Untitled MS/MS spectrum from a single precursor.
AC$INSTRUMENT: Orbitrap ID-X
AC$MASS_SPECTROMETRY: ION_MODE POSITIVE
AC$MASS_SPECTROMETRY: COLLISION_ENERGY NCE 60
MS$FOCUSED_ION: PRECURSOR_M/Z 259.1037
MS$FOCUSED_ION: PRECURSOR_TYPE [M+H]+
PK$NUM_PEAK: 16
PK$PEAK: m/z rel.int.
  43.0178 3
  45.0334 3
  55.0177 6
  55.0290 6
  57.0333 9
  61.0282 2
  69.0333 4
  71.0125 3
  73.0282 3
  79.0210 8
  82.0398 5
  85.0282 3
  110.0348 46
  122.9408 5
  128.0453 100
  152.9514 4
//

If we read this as [M+H]+, the neutral should be 259.1037 - 1.0073 = 258.0964 Da.
At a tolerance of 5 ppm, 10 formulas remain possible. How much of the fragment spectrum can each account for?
C9H14N4O5 0.0 ppm, 92%
C7H16F2N4O2S +0.9 ppm, 24%
C8H20FN2O2PS -1.1 ppm, 26%
C9H20ClFN2OS -1.8 ppm, 11%
C10H21ClFO2P +4.8 ppm, 9%
Only C9H14N4O5 explains m/z 110.0348, assigning it to C4H4N3O+; C8H20FN2O2PS does not.
The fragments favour C9H14N4O5 (0.0 ppm; RDBE 5).
Interpreting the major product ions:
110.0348 C4H4N3O+, loss of C5H11NO4
82.0398 C3H4N3+, loss of C6H11NO5
69.0333 C4H5O+, loss of C5H10N4O4
57.0333 C3H5O+, loss of C6H10N4O4
55.0177 C3H3O+, loss of C6H12N4O4
On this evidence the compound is Acadesine (C9H14N4O5), SMILES NC(=O)c1ncn(C2OC(CO)C(O)C2O)c1N.
What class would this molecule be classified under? Imidazole ribonucleosides and ribonucleotides
Where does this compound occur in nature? Neurospora crassa
